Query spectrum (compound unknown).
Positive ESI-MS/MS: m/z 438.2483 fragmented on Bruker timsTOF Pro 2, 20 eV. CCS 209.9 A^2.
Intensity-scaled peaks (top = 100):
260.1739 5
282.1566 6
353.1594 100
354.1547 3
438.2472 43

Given [M+Na]+, one obtains M = 438.2483 - 22.9892 = 415.2591 Da.
Mass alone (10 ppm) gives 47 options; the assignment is C22H33N5O3, error +1.8 ppm, RDBE 9.
Subformula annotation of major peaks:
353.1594 C17H22N4NaO3+, loss of C5H11N
282.1566 C12H20N5O3+, loss of C10H13Na
Cleaved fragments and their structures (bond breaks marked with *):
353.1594 *C(=O)NC(=O)CN1CCN(CC(=O)Nc2cccc(C)c2C)CC1
The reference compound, c1(C)cccc(NC(=O)CN2CCN(CC(=O)NC(=O)NC3CCCC3)CC2)c1C, has the formula C22H33N5O3.
